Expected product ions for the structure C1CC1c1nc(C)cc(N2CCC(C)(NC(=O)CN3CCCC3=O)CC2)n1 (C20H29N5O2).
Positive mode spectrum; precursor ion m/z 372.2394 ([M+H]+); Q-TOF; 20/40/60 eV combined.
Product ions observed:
(98.0605 0.05) (133.0763 0.14) (150.1027 0.02) (162.1028 0.99) (230.1653 0.19) (247.1921 0.04) (372.2407 1.00)
